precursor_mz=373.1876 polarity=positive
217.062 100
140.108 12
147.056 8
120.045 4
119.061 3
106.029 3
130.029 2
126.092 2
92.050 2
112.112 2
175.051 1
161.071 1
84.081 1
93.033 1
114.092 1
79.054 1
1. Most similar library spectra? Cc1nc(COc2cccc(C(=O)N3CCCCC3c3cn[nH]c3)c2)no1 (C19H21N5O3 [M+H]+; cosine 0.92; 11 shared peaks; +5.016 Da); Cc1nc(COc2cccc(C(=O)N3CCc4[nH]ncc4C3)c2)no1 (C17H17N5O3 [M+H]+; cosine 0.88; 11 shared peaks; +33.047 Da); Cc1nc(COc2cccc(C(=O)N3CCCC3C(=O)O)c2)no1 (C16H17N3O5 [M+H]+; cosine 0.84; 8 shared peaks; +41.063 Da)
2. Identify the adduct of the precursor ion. [M+H]+
3. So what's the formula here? C19H24N4O4
4. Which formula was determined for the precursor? C19H25N4O4+
5. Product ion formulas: 217.062 C11H9N2O3+, 147.056 C8H7N2O+, 140.108 C8H14NO+
6. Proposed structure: Cc1nc(COc2cccc(C(=O)NCC3CN(C4CC4)CCO3)c2)no1
7. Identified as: N-[(4-cyclopropylmorpholin-2-yl)methyl]-3-[(5-methyl-1,2,4-oxadiazol-3-yl)methoxy]benzamide
8. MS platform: Bruker timsTOF Pro 2
9. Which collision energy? 40 eV
10. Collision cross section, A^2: 190.4
